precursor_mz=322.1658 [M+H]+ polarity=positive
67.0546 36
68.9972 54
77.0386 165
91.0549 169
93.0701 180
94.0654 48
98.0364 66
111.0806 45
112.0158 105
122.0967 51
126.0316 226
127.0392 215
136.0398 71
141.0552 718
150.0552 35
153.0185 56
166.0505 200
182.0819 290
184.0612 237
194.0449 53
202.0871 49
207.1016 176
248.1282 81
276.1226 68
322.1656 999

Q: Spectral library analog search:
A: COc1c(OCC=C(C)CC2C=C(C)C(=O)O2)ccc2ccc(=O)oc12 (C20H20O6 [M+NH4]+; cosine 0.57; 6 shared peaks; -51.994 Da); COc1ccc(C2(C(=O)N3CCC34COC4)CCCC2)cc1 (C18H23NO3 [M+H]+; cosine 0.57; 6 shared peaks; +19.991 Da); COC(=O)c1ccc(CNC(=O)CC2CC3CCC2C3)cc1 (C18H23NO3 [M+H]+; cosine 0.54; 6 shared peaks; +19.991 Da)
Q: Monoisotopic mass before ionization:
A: 321.1576
Q: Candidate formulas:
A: C18H19N5O (-1.4 ppm), C17H23NO5 (+2.8 ppm), C15H25F2NO2S (+3.5 ppm), C12H23F4NO4 (+6.9 ppm); 24 CHNOPSFCl formulas within 10 ppm
Q: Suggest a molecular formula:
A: C17H23NO5
Q: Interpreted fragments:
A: 184.0612 C8H10NO4+; 182.0819 C9H12NO3+; 127.0392 C6H7O3+
Q: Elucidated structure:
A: CCOC1CC(N(C)C(=O)c2cc(=O)c(OC)co2)C12CCC2
Q: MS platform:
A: Bruker timsTOF Pro 2
Q: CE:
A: 20/40/60 eV combined
Q: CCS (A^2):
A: 181.2
